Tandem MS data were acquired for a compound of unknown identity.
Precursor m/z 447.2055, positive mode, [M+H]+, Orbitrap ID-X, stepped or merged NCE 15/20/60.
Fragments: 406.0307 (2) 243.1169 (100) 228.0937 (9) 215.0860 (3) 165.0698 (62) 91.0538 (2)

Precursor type [M+H]+; M(neutral) = 447.2055 - 1.0073 = 446.1982 Da.
The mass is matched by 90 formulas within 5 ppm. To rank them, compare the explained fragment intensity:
C25H26F4N2O +0.2 ppm, 99%
C23H23FN8O +0.8 ppm, 99%
C25H27ClN6 -0.8 ppm, 99%
C20H24F2N8O2 -1.8 ppm, 99%
C28H25F3N2 +2.8 ppm, 99%
Tie-break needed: C28H25F3N2 = C25H27ClN6 on fragment coverage. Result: C28H25F3N2 (+2.8 ppm, RDBE 16).
Interpretation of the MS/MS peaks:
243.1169 C19H15+, loss of C9H11F3N2
165.0698 C13H9+, loss of C15H17F3N2
The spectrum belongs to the C28H25F3N2 compound Cc1nc(CC2(C(F)(F)F)CC2)cn1C(c1ccccc1)(c1ccccc1)c1ccccc1.
